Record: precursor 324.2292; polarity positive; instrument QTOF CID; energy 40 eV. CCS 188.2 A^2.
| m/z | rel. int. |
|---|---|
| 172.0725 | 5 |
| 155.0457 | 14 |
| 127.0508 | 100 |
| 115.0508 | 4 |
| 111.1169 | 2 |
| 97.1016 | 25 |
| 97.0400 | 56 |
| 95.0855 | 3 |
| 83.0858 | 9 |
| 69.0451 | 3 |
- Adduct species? [M+H]+
- Exact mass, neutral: 323.2209
- Assign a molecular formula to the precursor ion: C17H30N3O3+
- Anyone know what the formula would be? C17H29N3O3
- Which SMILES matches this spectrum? Cc1noc(COCC(=O)NC2CCCC(C(C)(C)C)CC2)n1
